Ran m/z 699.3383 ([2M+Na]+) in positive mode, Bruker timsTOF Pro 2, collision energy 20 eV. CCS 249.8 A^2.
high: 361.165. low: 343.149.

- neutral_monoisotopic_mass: 338.1743
- Which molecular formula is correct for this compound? C19H22N4O2
- Which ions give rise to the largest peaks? 361.165 C19H22N4NaO2+
